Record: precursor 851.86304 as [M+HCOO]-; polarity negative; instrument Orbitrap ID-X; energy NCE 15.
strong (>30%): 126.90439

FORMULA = C18H24I3N3O9
FRAGMENTS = 126.90439 I-
DIAGNOSTIC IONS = 126.90439 = iodide
GROUPS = amide, alcohol, benzene ring
SMILES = O=C(NCC(O)CO)c1c(I)c(C(=O)NCC(O)CO)c(I)c(N(CCO)C(=O)CO)c1I
NAME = ioversol
